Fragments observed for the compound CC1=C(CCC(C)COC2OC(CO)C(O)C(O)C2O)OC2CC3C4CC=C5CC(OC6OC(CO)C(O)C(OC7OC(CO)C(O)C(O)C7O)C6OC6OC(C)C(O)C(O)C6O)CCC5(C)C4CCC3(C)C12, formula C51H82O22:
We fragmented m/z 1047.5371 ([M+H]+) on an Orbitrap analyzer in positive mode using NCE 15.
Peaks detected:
(577.3733 | 0.20) [C33H53O8+]
(415.3203 | 1.00)
(397.3100 | 0.29)
(309.1179 | 0.23)
(271.2053 | 0.15)
(147.0645 | 0.19) [C6H11O4+]
(129.0540 | 0.22) [C6H9O3+]
(85.0279 | 0.12) [C4H5O2+]
